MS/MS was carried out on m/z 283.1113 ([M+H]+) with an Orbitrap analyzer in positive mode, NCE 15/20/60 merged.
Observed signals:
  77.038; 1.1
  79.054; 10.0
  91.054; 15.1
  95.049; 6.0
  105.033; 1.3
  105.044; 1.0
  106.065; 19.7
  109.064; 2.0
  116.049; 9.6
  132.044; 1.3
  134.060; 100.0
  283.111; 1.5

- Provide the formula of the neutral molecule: C13H18N2O3S
- Structural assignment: CNc1ccccc1C(=O)N(C)C1CCS(=O)(=O)C1
